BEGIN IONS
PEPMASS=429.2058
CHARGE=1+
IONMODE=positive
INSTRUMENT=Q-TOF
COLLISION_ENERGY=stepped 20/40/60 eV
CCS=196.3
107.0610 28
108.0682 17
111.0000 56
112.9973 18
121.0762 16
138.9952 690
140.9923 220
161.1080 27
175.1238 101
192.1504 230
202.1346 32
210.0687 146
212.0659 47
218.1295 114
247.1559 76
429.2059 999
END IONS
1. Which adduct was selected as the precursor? [M+H]+
2. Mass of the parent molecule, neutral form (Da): 428.1979
3. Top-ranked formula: C23H29ClN4O2
4. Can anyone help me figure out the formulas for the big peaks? 218.1295 C12H16N3O+; 210.0687 C11H13ClNO+; 192.1504 C11H18N3+; 175.1238 C11H15N2+; 138.9952 C7H4ClO+
5. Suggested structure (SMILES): CC(C)C(NC(=O)c1ccccc1Cl)C(=O)NCC1CCN(c2ccncc2)CC1
